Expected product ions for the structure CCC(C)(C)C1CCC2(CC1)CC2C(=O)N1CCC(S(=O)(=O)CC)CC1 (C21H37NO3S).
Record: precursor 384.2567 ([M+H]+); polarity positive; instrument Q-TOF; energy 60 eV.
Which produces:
BIG PEAKS (30-100%): 67.055, 77.039, 79.055, 81.071, 84.082, 91.055, 93.071, 95.086, 105.070, 107.086, 109.065, 109.102, 119.086
MID-SIZE PEAKS (5-30%): 83.050, 133.102, 178.091
Ion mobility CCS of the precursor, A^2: 199.1
